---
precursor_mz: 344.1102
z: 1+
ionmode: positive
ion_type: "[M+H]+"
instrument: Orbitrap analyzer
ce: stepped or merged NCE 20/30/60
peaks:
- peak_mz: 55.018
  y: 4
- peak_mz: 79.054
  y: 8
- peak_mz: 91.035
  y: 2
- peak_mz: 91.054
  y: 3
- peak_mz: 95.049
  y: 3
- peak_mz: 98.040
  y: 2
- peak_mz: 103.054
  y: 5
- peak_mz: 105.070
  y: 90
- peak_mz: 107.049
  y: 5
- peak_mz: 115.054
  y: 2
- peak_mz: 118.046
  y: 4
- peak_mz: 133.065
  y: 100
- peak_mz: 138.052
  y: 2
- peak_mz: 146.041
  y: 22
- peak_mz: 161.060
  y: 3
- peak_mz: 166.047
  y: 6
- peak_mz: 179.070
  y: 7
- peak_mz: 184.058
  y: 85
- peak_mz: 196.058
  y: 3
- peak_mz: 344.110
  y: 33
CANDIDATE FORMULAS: C16H16F3NO4 (-0.6 ppm), C12H26NO4PS2 (-3.4 ppm), C9H13F4N7O3 (+3.9 ppm); 39 CHNOPSFCl formulas within 5 ppm
FORMULA: C16H16F3NO4
FRAGMENTS: 184.058 C6H9F3NO2+; 133.065 C9H9O+; 105.070 C8H9+
DIAGNOSTIC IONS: 91.054 = benzyl/tropylium
SMILES: FC(F)(F)C1(C(=O)O)CCN(C(=O)C2COc3ccccc3C2)C1
